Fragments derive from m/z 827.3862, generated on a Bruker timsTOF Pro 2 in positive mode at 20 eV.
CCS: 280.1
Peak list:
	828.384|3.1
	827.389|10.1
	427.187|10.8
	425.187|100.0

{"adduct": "[2M+Na]+", "formula": "C22H30N2O3S", "fragments": "425.187 C22H30N2NaO3S+"}
